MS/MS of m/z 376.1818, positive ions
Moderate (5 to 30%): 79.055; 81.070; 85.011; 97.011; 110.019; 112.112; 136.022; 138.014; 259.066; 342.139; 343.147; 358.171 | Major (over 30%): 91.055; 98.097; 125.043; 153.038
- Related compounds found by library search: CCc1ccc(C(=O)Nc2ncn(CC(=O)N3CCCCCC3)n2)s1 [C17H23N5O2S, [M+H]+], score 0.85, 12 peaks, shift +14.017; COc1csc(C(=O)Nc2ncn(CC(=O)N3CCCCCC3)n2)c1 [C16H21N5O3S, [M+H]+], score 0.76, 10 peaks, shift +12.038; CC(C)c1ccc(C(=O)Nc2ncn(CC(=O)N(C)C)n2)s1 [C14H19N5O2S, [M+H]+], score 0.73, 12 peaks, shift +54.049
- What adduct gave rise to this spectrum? [M+H]+
- What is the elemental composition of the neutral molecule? C18H25N5O2S
- MS2 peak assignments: 153.038 C8H9OS+, 125.043 C7H9S+, 98.097 C6H12N+
- Unsaturation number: 9
- What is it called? N-{1-[2-(azepan-1-yl)-2-oxoethyl]-1H-1,2,4-triazol-3-yl}-5-(propan-2-yl)thiophene-2-carboxamide
- What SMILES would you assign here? CC(C)c1ccc(C(=O)Nc2ncn(CC(=O)N3CCCCCC3)n2)s1
- Instrument: Bruker timsTOF Pro 2
- Collision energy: 60 eV
